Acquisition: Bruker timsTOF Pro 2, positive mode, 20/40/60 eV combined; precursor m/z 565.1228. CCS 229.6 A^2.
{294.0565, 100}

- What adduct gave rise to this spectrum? [2M+Na]+
- From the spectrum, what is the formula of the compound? C12H14FNO3S
